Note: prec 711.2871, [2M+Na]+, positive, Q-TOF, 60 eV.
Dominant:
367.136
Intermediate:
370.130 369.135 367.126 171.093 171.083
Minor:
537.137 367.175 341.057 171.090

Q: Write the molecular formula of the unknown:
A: C17H20N4O4
Q: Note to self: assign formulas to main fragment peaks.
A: 171.090 C9H12N2Na+
Q: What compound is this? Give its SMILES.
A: Cc1ccc([N+](=O)[O-])cc1NC(=O)CCc1nc(C2CCCC2)no1
